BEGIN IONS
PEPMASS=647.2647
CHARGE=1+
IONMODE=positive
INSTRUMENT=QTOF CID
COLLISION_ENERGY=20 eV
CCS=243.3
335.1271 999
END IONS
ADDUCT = [2M+Na]+
FORMULA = C17H17FN4O
